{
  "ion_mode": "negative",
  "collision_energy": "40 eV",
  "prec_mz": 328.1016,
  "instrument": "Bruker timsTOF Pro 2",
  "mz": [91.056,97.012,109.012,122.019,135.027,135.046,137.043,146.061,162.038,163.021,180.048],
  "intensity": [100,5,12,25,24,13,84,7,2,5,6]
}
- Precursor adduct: [M-H]-
- what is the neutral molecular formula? C18H19NO3S
- Proposed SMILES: Cc1ccsc1C1CC1C(=O)NCCc1ccc(C(=O)O)cc1
